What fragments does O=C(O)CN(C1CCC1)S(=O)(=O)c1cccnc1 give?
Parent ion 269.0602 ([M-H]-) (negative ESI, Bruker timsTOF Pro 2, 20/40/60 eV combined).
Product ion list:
Dominant (over 30%) | 141.997 [C5H4NO2S-]	78.034 [C5H4N-]
Intermediate (5 to 30%) | 269.060 [C11H13N2O4S-]	211.054 [C9H11N2O2S-]	183.023 [C7H7N2O2S-]
Collision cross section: 167.6
